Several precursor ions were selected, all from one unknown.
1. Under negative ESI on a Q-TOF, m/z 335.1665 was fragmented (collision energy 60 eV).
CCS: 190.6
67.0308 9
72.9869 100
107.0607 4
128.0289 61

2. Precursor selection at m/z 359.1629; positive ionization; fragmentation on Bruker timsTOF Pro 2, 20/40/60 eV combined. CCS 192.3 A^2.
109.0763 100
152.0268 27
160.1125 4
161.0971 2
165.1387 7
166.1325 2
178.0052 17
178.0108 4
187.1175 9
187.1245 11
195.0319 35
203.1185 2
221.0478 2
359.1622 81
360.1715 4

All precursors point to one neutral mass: 336.1738 from 335.1665 as [M-H]-, 336.1737 from 359.1629 as [M+Na]+.
Q: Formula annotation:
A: C15H24N6OS
Q: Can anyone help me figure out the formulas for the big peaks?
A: from the [M+Na]+ precursor, 195.0319 C5H8N4NaOS+; 178.0052 C5H5N3NaOS+; 165.1387 C10H17N2+; 109.0763 C6H9N2+
Q: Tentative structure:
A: CCc1nnc(NC(=O)NC(C)c2cn(C(C)(C)C)nc2C)s1
Q: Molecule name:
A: 1-[1-(1-tert-butyl-3-methyl-1H-pyrazol-4-yl)ethyl]-3-(5-ethyl-1,3,4-thiadiazol-2-yl)urea
